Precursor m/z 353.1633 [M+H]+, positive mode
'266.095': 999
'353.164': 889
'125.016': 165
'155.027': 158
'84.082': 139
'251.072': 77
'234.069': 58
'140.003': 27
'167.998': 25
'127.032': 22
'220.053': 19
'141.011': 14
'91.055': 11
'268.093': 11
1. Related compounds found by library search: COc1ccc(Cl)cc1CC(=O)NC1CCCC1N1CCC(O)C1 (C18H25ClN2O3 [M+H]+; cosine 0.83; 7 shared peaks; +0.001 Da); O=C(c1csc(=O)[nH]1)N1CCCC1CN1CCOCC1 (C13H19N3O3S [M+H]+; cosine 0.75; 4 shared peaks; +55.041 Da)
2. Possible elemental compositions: C15H26ClFN2O4 (-1.4 ppm), C18H25ClN2O3 (+1.9 ppm), C17H25N2O4P (+2.4 ppm), C14H29N2O4PS (-7.2 ppm), C8H20F4N8O3 (-9.7 ppm); 60 CHNOPSFCl formulas within 10 ppm
3. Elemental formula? C18H25ClN2O3
4. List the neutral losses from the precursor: C4H9NO (morpholine) to 266.095
5. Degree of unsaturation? 7
6. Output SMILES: COc1ccc(Cl)cc1CC(=O)N1CCCC1CN1CCOCC1
7. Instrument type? Bruker timsTOF Pro 2
8. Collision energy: 20/40/60 eV combined
9. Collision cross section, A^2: 179.7
